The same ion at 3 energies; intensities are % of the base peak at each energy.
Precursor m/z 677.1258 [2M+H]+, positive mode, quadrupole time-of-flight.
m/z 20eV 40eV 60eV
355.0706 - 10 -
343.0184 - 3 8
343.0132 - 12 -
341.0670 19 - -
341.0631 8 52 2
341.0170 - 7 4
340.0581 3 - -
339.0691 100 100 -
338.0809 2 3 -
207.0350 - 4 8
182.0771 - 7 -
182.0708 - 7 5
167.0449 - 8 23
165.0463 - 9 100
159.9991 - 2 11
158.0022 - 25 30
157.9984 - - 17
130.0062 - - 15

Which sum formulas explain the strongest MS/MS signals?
165.0463 C10H10Cl+; 158.0022 C4H4N3O2S+; 130.0062 C3H4N3OS+
Best-fit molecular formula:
C14H15ClN4O2S
Identify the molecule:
N-[3-(3-chlorophenyl)cyclobutyl]-2-[(5-oxo-4,5-dihydro-1H-1,2,4-triazol-3-yl)sulfanyl]acetamide
Enter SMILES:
O=C(CSc1n[nH]c(=O)[nH]1)NC1CC(c2cccc(Cl)c2)C1
